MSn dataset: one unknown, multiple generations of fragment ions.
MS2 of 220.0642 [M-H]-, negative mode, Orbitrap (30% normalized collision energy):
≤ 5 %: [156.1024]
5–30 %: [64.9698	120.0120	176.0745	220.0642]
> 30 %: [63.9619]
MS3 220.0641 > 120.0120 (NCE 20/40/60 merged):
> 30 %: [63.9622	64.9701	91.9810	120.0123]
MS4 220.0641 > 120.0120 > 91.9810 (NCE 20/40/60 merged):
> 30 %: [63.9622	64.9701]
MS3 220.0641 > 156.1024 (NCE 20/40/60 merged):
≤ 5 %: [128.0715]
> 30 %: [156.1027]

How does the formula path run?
C8H14NO4S- -(C5H8O2)-> C3H6NO2S- -(C2H4)-> CH2NO2S-
C8H14NO4S- -(O2S)-> C8H14NO2-
- Molecular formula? C8H15NO4S
- Tentative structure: CC(C)C(C(=O)O)N1CCCS1(=O)=O
